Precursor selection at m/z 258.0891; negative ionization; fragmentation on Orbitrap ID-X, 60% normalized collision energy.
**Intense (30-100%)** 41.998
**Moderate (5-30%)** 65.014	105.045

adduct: [M-H]-
formula: C10H14FN3O4
fragments: 65.014 C3HN2-, 41.998 CNO-
diagnostic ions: 41.998 = cyanate
rdbe: 5
smiles: CC1(F)C(O)C(CO)OC1n1ccc(N)nc1=O
